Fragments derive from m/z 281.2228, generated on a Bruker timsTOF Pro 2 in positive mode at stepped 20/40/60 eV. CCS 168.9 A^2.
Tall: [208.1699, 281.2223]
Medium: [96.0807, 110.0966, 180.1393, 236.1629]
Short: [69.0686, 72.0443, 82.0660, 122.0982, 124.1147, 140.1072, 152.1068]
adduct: [M+H-H2O]+
neutral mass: 298.2256
precursor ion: C16H29N2O2+
fragments: 236.1629 C14H22NO2+, 208.1699 C13H22NO+, 180.1393 C11H18NO+, 152.1068 C9H14NO+, 122.0982 C8H12N+, 110.0966 C7H12N+, 96.0807 C6H10N+, 69.0686 C5H9+
neutral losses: C2H7N (dimethylamine or ethylamine) to 236.1629
formula: C16H30N2O3
rdbe: 3
groups: amide; alcohol; tertiary amine; piperidine
smiles: CN(C)C(=O)CC1(O)CCCN(CCOCC2CCC2)C1
